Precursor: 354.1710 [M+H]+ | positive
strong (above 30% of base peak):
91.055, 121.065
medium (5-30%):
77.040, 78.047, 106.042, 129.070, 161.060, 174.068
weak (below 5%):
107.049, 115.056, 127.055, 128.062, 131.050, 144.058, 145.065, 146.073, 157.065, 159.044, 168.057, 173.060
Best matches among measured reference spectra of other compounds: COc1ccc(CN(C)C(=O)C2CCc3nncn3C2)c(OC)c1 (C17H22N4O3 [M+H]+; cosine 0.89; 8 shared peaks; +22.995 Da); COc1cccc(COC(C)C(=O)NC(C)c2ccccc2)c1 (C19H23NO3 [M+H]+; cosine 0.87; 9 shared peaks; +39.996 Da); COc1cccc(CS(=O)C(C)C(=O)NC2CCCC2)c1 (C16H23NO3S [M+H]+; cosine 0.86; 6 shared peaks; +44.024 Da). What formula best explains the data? C21H23NO4. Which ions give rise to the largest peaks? 174.068 C11H10O2+, 161.060 C10H9O2+, 129.070 C10H9+, 121.065 C8H9O+, 106.042 C7H6O+, 91.055 C7H7+, 78.047 C6H6+, 77.040 C6H5+. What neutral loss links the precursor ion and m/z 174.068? C10H14NO2. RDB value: 11. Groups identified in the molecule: amide; methoxy; benzene ring. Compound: (3'S,4R)-6-methoxy-N-[(3-methoxyphenyl)methyl]-2,3-dihydrospiro[1-benzopyran-4,1'-cyclopropane]-3'-carboxamide. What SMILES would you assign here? COc1cccc(CNC(=O)C2CC23CCOc2ccc(OC)cc23)c1. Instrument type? Bruker timsTOF Pro 2. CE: 60 eV. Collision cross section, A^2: 268.2.
